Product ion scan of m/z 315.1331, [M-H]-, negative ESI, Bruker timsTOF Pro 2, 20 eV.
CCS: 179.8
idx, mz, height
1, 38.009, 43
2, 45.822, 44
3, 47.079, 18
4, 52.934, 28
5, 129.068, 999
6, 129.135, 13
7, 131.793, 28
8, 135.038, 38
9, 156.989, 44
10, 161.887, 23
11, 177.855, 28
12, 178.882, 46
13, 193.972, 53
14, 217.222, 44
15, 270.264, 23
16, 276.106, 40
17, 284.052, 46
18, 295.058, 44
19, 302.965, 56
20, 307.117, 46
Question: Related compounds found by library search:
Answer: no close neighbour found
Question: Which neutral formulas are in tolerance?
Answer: C17H23ClF2O (-0.5 ppm), C15H19F3N2O2 (+1.6 ppm), C18H21FN2S (-1.8 ppm), C12H21ClN6O2 (-3.4 ppm), C10H20ClF3N6 (+4.3 ppm); 42 CHNOPSFCl formulas within 10 ppm
Question: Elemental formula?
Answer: C15H19F3N2O2
Question: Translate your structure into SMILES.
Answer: CC(Cc1ccc(C(F)(F)F)cc1)NC(=O)C1CC(O)CN1
Question: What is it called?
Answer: 4-hydroxy-N-{1-[4-(trifluoromethyl)phenyl]propan-2-yl}pyrrolidine-2-carboxamide
